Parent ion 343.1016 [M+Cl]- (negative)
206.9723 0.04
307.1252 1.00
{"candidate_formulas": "C12H25N2O3PS (-0.5 ppm), C19H17FN2O (-0.9 ppm), C11H21FN4O3S (+1.2 ppm), C21H21Cl (-3.2 ppm), C14H17F5N2 (+3.3 ppm); 18 CHNOPSFCl formulas within 5 ppm", "formula": "C19H17FN2O", "smiles": "CCc1nc2ccccc2c(C(=O)Nc2ccc(F)cc2)c1C", "instrument": "Orbitrap ID-X", "collision_energy": "15% (normalized)"}
